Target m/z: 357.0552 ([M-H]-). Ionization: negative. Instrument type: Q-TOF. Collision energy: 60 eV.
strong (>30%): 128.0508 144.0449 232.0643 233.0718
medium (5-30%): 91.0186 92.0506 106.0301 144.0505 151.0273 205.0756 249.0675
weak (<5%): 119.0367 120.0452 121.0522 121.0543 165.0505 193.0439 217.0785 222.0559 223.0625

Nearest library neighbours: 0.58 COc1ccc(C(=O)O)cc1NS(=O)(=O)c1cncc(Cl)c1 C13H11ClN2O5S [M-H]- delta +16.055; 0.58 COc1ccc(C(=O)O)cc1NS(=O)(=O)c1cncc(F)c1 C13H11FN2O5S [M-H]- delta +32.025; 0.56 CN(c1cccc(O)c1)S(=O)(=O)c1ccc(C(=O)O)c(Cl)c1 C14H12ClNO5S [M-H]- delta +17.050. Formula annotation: C17H14N2O5S. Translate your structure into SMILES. COc1ccc(C(=O)O)cc1NS(=O)(=O)c1cccc2cccnc12.
